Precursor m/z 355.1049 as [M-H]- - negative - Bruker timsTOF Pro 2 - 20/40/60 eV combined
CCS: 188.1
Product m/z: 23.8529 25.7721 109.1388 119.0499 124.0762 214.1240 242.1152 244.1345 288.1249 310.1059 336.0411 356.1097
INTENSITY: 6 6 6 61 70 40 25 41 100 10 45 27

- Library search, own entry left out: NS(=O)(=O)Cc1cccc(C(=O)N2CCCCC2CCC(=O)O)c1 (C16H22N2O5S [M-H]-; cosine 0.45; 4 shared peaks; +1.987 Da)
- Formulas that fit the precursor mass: C12H17ClN8O3 (+2.7 ppm), C15H15F3N4O3 (+7.2 ppm), C13H20N6O2S2 (+9.2 ppm); 103 CHNOPSFCl formulas within 10 ppm
- What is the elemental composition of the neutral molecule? C15H15F3N4O3
- Candidate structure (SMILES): CCn1ncc(NC(=O)NCc2cccc(C(=O)O)c2)c1C(F)(F)F
